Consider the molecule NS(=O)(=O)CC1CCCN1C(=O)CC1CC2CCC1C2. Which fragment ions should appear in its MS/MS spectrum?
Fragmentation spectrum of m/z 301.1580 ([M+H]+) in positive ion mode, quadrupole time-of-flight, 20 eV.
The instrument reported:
Mass	intensity
109.1019	10
137.0968	5
148.0434	6
165.0700	100
284.1324	4
301.1586	19
